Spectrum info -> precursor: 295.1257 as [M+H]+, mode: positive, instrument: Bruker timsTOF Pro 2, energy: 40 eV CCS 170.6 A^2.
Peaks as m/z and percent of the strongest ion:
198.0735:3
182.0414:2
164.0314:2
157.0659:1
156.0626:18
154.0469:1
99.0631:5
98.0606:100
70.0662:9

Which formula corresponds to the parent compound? C15H16F2N2O2. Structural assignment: O=C1CCCC(CC(=O)N2CCc3c(F)cc(F)cc32)N1.
